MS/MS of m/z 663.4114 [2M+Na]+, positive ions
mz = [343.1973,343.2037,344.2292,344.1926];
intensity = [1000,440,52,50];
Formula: C18H28N2O3
Instrument: Bruker timsTOF Pro 2
Collision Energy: 60 eV
Ccs: 249.7
